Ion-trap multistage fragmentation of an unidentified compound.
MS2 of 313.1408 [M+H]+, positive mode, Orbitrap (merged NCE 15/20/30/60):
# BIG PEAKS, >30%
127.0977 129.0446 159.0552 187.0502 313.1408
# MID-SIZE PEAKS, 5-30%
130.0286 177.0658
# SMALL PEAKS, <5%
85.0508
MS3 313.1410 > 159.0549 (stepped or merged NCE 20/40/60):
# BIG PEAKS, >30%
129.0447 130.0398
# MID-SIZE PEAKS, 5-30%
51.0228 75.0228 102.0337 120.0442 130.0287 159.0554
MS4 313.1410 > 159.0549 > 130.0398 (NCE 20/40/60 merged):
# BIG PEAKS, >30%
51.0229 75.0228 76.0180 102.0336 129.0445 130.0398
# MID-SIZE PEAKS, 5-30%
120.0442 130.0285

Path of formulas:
C15H17N6O2+ -(C6H10N4O)-> C9H7N2O+
Candidate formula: C15H16N6O2. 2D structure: CC(C)c1nc(NC(=O)Cn2cnc3ccccc3c2=O)n[nH]1.
